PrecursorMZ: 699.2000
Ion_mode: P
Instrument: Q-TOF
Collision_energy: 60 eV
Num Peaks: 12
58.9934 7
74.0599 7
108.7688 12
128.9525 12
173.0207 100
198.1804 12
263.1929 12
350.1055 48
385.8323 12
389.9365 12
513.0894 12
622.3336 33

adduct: [2M+H]+
formula: C15H18F3NO3S
precursor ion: C30H37F6N2O6S2+
smiles: CS(=O)(=O)CC1CCN(C(=O)c2cc(C(F)F)ccc2F)CC1
name: 1-[5-(difluoromethyl)-2-fluorobenzoyl]-4-(methanesulfonylmethyl)piperidine
